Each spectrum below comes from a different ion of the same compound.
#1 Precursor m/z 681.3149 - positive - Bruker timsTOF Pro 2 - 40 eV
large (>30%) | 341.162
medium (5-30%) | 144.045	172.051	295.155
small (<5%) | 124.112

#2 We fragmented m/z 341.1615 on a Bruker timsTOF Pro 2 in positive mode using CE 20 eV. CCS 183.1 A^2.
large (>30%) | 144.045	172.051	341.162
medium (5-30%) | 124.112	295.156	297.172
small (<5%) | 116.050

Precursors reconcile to 340.1538 from 681.3149 as [2M+H]+, 340.1542 from 341.1615 as [M+H]+.
FORMULA	C18H20N4O3
FRAGMENTS	from the [M+H]+ precursor, 297.172 C17H21N4O+, 295.156 C17H19N4O+, 172.051 C9H6N3O+, 144.045 C9H6NO+, 124.112 C8H14N+
SMILES	O=C(O)C1CC2CCCCC2N1C(=O)c1ccc(-n2ccnn2)cc1
NAME	1-[4-(1H-1,2,3-triazol-1-yl)benzoyl]-octahydro-1H-indole-2-carboxylic acid
